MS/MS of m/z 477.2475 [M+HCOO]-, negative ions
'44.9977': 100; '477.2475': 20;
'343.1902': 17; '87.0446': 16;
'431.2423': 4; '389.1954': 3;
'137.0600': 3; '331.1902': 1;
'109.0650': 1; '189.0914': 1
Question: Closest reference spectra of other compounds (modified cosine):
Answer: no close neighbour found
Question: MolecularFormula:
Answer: C25H36O6
Question: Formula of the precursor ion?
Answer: C26H37O8-
Question: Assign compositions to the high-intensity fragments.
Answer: 343.1902 C21H27O4-, 87.0446 C4H7O2-, 44.9977 CHO2-
Question: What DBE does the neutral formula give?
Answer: 8
Question: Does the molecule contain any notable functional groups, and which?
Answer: ester, ketone, alcohol, steroid-type tetracycle
Question: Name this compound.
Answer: hydrocortisone butyrate
Question: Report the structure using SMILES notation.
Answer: CCCC(=O)OC1(C(=O)CO)CCC2C3CCC4=CC(=O)CCC4(C)C3C(O)CC21C
Question: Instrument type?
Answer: Orbitrap ID-X
Question: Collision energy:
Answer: merged NCE 15/20/60
